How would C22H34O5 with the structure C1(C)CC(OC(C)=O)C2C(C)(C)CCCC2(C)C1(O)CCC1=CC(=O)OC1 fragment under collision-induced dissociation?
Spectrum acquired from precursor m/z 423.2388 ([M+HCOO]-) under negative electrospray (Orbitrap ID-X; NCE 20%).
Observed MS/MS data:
'44.998': 100 <CHO2-> | '59.014': 35 <C2H3O2-> | '317.211': 2 <C20H29O3->
